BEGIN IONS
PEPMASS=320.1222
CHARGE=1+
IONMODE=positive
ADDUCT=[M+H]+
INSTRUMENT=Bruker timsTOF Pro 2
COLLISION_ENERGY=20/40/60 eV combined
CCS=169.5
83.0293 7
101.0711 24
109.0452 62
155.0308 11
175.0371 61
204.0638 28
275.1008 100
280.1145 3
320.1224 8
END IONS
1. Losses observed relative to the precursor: CH3NO (formamide (or NH3 + CO)) to 275.1008
2. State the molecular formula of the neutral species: C13H16F3N3O3
3. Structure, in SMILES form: CN(CC(N)=O)CC(=O)NCc1ccccc1OC(F)(F)F
